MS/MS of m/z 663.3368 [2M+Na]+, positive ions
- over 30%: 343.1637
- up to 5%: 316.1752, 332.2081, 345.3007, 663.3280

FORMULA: C17H24N2O4
INSTRUMENT: Bruker timsTOF Pro 2
COLLISION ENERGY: 20 eV
CCS: 252.9
